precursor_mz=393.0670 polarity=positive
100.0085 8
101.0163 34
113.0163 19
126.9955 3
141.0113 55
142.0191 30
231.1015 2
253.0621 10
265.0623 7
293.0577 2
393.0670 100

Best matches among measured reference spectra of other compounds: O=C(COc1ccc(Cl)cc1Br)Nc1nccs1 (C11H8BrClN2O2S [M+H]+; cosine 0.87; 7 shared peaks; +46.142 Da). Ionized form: [M+H]+. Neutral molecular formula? C18H17ClN2O4S. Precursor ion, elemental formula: C18H18ClN2O4S+. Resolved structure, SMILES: CCCCc1cc(=O)oc2cc(OCC(=O)Nc3nccs3)c(Cl)cc12. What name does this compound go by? 2-[(4-butyl-6-chloro-2-oxo-2H-chromen-7-yl)oxy]-N-(1,3-thiazol-2-yl)acetamide. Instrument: Orbitrap ID-X. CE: NCE 20.
